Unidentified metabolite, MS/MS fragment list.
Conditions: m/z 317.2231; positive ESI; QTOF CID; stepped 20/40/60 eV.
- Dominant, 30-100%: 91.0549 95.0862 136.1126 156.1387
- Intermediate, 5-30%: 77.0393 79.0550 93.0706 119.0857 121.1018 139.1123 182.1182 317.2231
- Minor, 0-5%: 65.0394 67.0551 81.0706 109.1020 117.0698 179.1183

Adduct [M+H]+ -> M = 317.2231 - 1.0073 = 316.2158 Da
Even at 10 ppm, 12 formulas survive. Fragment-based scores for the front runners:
C12H28N8S +0.2 ppm, 80%
C16H29FN2O3 -1.3 ppm, 76%
C19H28N2O2 +2.4 ppm, 100%
C12H25FN8O +7.2 ppm, 98%
C14H26F2N6 -9.1 ppm, 78%
Result: C19H28N2O2 (+2.4 ppm, RDBE 7). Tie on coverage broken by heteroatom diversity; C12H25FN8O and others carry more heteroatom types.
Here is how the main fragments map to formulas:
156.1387 C9H18NO+, loss of C10H11NO
139.1123 C9H15O+, loss of C10H14N2O
136.1126 C9H14N+, loss of C10H15NO2
121.1018 C9H13+, loss of C10H16N2O2
119.0857 C9H11+, loss of C10H18N2O2
95.0862 C7H11+, loss of C12H18N2O2
93.0706 C7H9+, loss of C12H20N2O2
91.0549 C7H7+, loss of C12H22N2O2; benzyl/tropylium
79.0550 C6H7+, loss of C13H22N2O2
Cleavage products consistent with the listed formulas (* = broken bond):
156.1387 *NC1CCCC12CCOCC2
139.1123 *C1CCCC12CCOCC2
136.1126 *NCCCc1ccccc1
121.1018 *CCCc1ccccc1
Correct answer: O=C(NCCCc1ccccc1)NC1CCCC12CCOCC2 with formula C19H28N2O2
Stereoisomers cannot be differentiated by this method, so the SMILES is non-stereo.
